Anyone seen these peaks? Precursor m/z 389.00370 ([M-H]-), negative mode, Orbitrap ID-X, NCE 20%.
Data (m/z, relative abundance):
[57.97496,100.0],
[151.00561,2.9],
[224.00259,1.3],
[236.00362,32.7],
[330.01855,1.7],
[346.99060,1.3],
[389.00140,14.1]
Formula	C17H12Cl2N4OS
Smiles	O=C1CN2NC(=S)N(c3ccc(Cl)cc3)C2=CN1c1ccc(Cl)cc1
